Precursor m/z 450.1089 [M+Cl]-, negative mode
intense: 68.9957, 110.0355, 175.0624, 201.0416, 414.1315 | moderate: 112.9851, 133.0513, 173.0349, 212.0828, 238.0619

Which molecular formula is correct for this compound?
C21H17N7O3
Determine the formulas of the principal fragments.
414.1315 C21H16N7O3-, 238.0619 C13H8N3O2-, 212.0828 C12H10N3O-, 201.0416 C9H5N4O2-, 175.0624 C8H7N4O-, 133.0513 C6H5N4-
Annotated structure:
Cc1c(C(=O)Nc2cccc(C(=O)Nc3ccncc3)c2)cnn1-c1ccc(=O)[nH]n1
Instrument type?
Orbitrap ID-X, MSn scans merged into one pseudo-MS2
Collision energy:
stepped or merged NCE 15/20/40/60
